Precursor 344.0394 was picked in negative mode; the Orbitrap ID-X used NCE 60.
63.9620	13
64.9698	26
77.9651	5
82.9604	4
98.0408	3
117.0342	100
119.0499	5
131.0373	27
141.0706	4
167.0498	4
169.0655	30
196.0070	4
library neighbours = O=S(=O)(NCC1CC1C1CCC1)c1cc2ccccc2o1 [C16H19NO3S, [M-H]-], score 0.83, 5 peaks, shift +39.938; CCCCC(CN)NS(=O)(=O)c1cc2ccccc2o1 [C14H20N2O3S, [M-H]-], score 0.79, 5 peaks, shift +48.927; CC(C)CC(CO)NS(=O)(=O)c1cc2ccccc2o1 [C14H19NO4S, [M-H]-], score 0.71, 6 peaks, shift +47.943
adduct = [M-H]-
neutral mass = 345.0482
candidate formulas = C7H16ClF4N5S2 (-1.5 ppm), C16H10F2N3O2P (-3.5 ppm), C12H15N3O5S2 (+4.0 ppm), C14H13F2NO5S (-4.6 ppm); 54 CHNOPSFCl formulas within 5 ppm
formula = C14H13F2NO5S
fragments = 119.0499 C8H7O-, 117.0342 C8H5O-, 77.9651 NO2S-, 64.9698 HO2S-, 63.9620 O2S-
smiles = O=C(O)C1CN(S(=O)(=O)c2cc3ccccc3o2)CCC1(F)F
